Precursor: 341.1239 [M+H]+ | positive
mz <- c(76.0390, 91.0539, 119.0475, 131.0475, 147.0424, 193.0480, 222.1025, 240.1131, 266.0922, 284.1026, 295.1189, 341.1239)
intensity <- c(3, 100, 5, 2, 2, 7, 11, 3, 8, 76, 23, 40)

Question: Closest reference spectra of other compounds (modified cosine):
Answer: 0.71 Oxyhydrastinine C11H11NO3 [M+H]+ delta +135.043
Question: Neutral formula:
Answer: C17H16N4O4
Question: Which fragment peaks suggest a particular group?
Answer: 91.0539 = benzyl/tropylium
Question: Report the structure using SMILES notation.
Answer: O=C(O)CNC(=O)c1c(=O)cc(CCc2ccccc2)n2[nH]cnc12
Question: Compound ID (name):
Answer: Enarodustat
Question: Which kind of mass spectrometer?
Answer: Orbitrap ID-X
Question: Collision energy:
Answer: NCE 20/30/60 merged
